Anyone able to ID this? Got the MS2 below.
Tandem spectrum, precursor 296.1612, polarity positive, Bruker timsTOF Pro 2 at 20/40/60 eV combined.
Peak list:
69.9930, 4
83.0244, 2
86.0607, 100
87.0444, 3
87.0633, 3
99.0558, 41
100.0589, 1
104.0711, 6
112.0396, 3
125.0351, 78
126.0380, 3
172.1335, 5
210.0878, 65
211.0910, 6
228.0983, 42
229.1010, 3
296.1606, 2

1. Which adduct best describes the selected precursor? [M+H]+
2. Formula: C14H21N3O4
3. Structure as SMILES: Cc1cc(NC(=O)NCCCC(=O)OC2CCCC2)no1
